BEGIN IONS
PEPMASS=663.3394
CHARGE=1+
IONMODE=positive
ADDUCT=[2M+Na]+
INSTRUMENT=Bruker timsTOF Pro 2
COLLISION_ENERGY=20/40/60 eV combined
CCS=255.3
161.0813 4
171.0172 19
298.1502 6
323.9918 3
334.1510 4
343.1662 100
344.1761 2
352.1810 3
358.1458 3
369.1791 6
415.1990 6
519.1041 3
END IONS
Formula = C18H20N6
Smiles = c1ccc(C2N(c3nccn4nnnc34)CC23CCCCC3)cc1
Name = 1-phenyl-2-{[1,2,3,4]tetrazolo[1,5-a]pyrazin-8-yl}-2-azaspiro[3.5]nonane
